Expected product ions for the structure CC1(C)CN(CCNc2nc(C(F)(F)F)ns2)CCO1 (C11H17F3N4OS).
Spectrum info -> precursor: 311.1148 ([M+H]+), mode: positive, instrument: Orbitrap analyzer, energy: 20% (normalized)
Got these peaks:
116.1069[7%],
196.0151[15%],
239.0574[33%],
311.1148[100%]
